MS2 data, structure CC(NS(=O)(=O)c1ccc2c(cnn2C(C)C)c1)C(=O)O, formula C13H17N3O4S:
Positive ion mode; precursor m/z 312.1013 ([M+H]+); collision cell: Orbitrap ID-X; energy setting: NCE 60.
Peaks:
Strong [>30%] at m/z 118.0521.
Medium [5-30%] at m/z 44.0493, 55.0540, 79.0538, 90.0334, 117.0443, 119.0599, 133.0391, 135.0548, 144.0677, 145.0504, 150.0419, 224.0487.
Weak [<5%] at m/z 92.0490, 95.0487, 183.0218, 222.0433.
